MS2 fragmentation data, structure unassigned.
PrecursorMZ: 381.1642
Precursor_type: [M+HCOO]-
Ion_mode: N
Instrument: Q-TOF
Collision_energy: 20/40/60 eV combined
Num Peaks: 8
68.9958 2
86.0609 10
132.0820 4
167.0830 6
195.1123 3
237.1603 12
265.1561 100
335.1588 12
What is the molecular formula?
C15H23F3N2O3
Give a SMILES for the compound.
CC(C)C(=O)N1CCCC1C(=O)N1CCCC1C(O)C(F)(F)F
Name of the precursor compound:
2-methyl-1-{2-[2-(2,2,2-trifluoro-1-hydroxyethyl)pyrrolidine-1-carbonyl]pyrrolidin-1-yl}propan-1-one
